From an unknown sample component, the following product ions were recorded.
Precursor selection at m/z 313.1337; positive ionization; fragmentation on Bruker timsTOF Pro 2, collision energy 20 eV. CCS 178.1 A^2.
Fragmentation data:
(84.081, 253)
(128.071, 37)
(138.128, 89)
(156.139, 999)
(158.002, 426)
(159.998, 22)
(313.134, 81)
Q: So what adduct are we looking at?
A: [M+H]+
Q: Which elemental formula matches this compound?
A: C13H20N4O3S
Q: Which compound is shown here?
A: 4-cyclobutoxy-N-(5-methoxy-1,3,4-thiadiazol-2-yl)piperidine-1-carboxamide
Q: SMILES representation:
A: COc1nnc(NC(=O)N2CCC(OC3CCC3)CC2)s1
